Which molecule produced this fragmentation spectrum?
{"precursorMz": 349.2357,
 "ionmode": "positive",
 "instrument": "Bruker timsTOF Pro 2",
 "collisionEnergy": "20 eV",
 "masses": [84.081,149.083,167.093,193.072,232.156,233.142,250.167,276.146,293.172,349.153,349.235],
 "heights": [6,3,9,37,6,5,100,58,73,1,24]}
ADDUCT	[M+H]+
DIAGNOSTIC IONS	84.081 = tetrahydropyridinium (piperidine type)
FORMULA	C17H28N6O2
RDBE	7
NAME	N-[1-(tert-butylcarbamoyl)piperidin-4-yl]-6-methyl-2-(methylamino)pyrimidine-4-carboxamide
SMILES	N1(C(=O)NC(C)(C)C)CCC(NC(=O)c2cc(C)nc(NC)n2)CC1
